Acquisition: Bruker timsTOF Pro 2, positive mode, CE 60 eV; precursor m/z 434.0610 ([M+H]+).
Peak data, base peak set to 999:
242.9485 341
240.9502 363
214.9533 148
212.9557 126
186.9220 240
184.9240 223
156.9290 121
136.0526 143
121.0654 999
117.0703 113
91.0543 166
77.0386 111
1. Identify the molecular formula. C20H20BrNO5
2. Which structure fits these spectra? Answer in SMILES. c1c(C(=O)NC(c2ccccc2)C(C)C(=O)OC)cc(Br)c2c1OCCO2
3. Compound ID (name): methyl 3-[(8-bromo-2,3-dihydro-1,4-benzodioxin-6-yl)formamido]-2-methyl-3-phenylpropanoate
